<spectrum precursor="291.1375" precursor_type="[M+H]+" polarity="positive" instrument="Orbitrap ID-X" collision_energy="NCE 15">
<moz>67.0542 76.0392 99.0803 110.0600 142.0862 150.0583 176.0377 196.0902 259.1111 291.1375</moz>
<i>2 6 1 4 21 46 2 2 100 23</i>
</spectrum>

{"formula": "C12H22N2O4S", "fragments": "259.1111 C11H19N2O3S+; 150.0583 C5H12NO2S+; 142.0862 C7H12NO2+; 110.0600 C6H8NO+", "neutral_losses": "CH4O (methanol) to 259.1111", "groups": "sulfone, methoxy, urea", "smiles": "COC1(CNC(=O)N2CCS(=O)(=O)CC2C)CCC1"}
